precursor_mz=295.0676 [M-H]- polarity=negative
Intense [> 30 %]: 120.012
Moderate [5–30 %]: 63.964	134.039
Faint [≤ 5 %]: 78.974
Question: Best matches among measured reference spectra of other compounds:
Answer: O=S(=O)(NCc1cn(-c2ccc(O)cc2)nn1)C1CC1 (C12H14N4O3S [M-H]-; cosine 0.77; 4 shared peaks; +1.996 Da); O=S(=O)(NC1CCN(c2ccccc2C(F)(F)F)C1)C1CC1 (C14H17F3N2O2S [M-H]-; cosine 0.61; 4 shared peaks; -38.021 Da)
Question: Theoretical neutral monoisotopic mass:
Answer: 296.0743
Question: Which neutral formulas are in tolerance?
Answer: C12H13FN4O2S (+1.9 ppm), C7H8F4N8O (-2.8 ppm), C6H15F3N4O4S (-5.9 ppm), C11H18Cl2F4 (+9.1 ppm), C9H17FN4O2S2 (-9.5 ppm); 50 CHNOPSFCl formulas within 10 ppm
Question: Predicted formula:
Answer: C12H13FN4O2S
Question: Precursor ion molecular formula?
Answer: C12H12FN4O2S-
Question: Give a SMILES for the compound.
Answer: O=S(=O)(NCc1cn(-c2ccc(F)cc2)nn1)C1CC1
Question: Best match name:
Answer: N-{[1-(4-fluorophenyl)-1H-1,2,3-triazol-4-yl]methyl}cyclopropanesulfonamide
Question: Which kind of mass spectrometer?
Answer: Bruker timsTOF Pro 2
Question: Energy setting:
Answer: 40 eV
Question: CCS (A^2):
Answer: 171.8
